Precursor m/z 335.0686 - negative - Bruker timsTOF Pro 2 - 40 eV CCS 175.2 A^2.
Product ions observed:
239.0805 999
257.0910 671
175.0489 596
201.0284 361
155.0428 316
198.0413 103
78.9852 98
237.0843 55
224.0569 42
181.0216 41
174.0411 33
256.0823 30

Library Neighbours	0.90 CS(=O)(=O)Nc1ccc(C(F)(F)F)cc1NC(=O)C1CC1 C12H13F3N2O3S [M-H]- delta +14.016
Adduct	[M-H]-
Candidate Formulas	C13H15F3N2O3S (+1.0 ppm), C11H17F5N2S2 (+1.6 ppm), C16H17FN2OS2 (-2.3 ppm), C18H15ClF2O2 (+9.0 ppm); 105 CHNOPSFCl formulas within 10 ppm
Formula	C13H15F3N2O3S
Fragments	257.0910 C12H12F3N2O-, 239.0805 C12H10F3N2-, 201.0284 C8H4F3N2O-, 175.0489 C7H6F3N2-, 155.0428 C7H5F2N2-
Smiles	CC1CC1C(=O)Nc1cc(C(F)(F)F)ccc1NS(C)(=O)=O
Name	N-[2-methanesulfonamido-5-(trifluoromethyl)phenyl]-2-methylcyclopropane-1-carboxamide
